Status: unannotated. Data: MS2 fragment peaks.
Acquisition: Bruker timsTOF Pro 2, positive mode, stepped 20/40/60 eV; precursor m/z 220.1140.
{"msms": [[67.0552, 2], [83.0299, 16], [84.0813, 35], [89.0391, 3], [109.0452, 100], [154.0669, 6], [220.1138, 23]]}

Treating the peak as [M+H-CH3OH]+ leaves a neutral of 220.1140 + 31.0189 = 251.1329 Da.
Formula: C14H18FNO2, +3.1 ppm, RDBE 6 (one of 7 candidates at 10 ppm).
Candidate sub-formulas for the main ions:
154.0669 C8H9FNO+, loss of C5H6
109.0452 C7H6F+, loss of C6H9NO; fluorobenzyl
84.0813 C5H10N+, loss of C8H5FO
Bond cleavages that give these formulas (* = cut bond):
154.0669 *NC(=O)Cc1cccc(F)c1
109.0452 *Cc1cccc(F)c1
84.0813 *CC1CCC1N*
The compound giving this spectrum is 2-(3-fluorophenyl)-N-[(1R,2S)-2-(methoxymethyl)cyclobutyl]acetamide, C14H18FNO2, SMILES COCC1CCC1NC(=O)Cc1cccc(F)c1.
